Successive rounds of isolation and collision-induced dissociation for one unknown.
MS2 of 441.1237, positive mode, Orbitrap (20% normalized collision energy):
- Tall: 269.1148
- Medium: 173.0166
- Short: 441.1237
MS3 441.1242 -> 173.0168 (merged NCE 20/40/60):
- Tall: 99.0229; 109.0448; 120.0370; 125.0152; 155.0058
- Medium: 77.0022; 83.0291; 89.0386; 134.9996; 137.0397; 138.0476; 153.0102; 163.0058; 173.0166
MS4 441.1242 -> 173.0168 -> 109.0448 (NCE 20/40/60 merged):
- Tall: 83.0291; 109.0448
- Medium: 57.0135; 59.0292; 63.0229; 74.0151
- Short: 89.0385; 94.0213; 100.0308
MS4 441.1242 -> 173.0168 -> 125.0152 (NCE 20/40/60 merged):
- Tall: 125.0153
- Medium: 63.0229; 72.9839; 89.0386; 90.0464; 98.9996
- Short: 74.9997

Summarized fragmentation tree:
C21H19ClFN6O2+ -(C13H12N6O)-> C8H7ClFO+ -(CHClO)-> C7H6F+
C21H19ClFN6O2+ -(C13H12N6O)-> C8H7ClFO+ -(CHFO)-> C7H6Cl+
Adduct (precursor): [M+H]+. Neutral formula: C21H18ClFN6O2. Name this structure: Ravoxertinib. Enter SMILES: Cn1nccc1Nc1nccc(-c2ccn(C(CO)c3ccc(Cl)c(F)c3)c(=O)c2)n1.
